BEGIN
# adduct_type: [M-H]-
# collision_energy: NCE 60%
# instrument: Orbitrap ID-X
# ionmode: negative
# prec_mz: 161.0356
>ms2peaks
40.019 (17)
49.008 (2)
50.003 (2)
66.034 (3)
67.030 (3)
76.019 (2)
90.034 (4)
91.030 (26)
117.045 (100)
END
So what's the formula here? C8H6N2O2. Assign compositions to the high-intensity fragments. 117.045 C7H5N2-.
